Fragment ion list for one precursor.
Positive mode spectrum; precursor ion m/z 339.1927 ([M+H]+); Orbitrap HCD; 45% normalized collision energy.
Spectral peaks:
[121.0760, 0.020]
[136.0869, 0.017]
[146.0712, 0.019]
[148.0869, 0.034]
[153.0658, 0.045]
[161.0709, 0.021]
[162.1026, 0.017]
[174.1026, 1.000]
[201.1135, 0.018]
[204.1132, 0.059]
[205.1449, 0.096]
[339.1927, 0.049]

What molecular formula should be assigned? C18H22N6O. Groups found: amide; pyrazole. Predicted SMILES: n1nc2c(cc1N1CC(N(C)C(=O)c3cc(C4CC4)[nH]n3)C1)CCC2. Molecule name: N-(1-{5H,6H,7H-cyclopenta[c]pyridazin-3-yl}azetidin-3-yl)-3-cyclopropyl-N-methyl-1H-pyrazole-5-carboxamide.
